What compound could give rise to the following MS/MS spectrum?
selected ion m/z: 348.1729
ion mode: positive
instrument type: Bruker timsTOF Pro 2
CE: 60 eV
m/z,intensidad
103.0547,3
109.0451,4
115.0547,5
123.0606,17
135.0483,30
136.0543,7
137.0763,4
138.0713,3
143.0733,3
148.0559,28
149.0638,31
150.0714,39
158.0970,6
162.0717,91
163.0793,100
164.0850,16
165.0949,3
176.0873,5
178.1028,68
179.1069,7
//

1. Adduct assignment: [M+H]+
2. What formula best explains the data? C18H22FN3O3
3. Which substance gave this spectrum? 7-fluoro-1-{[5-(3-methoxyoxolan-3-yl)-1,3,4-oxadiazol-2-yl]methyl}-8-methyl-1,2,3,4-tetrahydroquinoline
4. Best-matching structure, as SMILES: COC1(c2nnc(CN3CCCc4ccc(F)c(C)c43)o2)CCOC1
